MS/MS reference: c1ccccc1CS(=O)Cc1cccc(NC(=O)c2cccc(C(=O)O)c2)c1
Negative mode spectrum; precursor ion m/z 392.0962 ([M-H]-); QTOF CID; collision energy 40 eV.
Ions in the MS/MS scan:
123.9993 8
181.0889 6
206.0617 77 C14H8NO-
208.0773 58 C14H10NO-
240.0495 6 C14H10NOS-
253.0756 100 C15H11NO3-
257.0534 3 C14H11NO2S-
284.0402 16 C15H10NO3S-
Ion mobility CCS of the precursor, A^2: 193.7
